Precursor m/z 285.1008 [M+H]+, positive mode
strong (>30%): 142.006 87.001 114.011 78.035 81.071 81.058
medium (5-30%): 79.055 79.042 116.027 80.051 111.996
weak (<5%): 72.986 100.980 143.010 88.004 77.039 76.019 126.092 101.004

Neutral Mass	284.0928
Formula	C13H17ClN2O3
Fragments	142.006 C6H5ClNO+; 114.011 C5H5ClN+; 78.035 C5H4N+
Smiles	C1CC(C(=O)O)CCC1NC(=O)c1cc(Cl)cn1C
Instrument	Bruker timsTOF Pro 2
Collision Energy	60 eV
